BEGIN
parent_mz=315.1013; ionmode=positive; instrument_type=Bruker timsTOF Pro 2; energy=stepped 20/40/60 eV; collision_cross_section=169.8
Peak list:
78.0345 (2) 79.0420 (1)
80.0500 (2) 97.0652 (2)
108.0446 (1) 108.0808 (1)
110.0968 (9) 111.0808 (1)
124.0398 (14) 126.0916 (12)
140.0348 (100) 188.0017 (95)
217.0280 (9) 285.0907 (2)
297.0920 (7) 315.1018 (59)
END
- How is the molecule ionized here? [M+H]+
- Monoisotopic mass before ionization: 314.0936
- Write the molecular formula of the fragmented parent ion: C13H19N2O5S+
- What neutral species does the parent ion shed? H2O (water) to 297.0920
- Determine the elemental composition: C13H18N2O5S
- Enter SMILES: Cn1cc(S(=O)(=O)N2CCC3(CCOC3)C2)cc1C(=O)O
